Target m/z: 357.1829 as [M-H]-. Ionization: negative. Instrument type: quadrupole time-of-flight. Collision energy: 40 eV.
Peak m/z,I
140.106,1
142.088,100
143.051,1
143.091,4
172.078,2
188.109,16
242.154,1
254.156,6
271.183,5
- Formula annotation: C20H26N2O4
- What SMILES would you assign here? CC(=O)N1CCc2ccccc2C1CC(=O)N1CC(C(=O)O)CC1(C)C
